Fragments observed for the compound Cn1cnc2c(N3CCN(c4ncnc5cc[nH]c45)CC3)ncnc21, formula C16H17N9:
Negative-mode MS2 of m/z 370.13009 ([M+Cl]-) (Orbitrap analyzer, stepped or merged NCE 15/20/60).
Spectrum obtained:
Large, > 30 %: 148.06296,334.15326. Medium, 5–30 %: 159.06767,185.08322.
